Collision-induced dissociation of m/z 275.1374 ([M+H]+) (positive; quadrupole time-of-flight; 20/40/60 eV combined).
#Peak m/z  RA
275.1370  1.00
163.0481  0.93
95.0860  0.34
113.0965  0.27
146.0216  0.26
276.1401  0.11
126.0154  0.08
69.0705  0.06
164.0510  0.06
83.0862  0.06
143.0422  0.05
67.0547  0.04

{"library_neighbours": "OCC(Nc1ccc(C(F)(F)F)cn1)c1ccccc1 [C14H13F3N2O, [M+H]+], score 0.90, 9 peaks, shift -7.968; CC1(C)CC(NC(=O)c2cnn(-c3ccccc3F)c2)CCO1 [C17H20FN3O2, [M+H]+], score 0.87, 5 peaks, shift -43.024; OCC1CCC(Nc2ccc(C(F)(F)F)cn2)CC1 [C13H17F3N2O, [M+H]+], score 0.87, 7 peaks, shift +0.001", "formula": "C13H17F3N2O", "smiles": "CC(Nc1ccc(C(F)(F)F)cn1)C1CCOCC1"}
